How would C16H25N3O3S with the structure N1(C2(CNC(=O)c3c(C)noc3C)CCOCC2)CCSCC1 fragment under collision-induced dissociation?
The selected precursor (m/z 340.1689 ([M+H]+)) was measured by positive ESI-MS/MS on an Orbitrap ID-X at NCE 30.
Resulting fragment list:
237.1247 100
97.0649 94
104.0530 57
124.0397 53
207.1139 26
340.1680 14
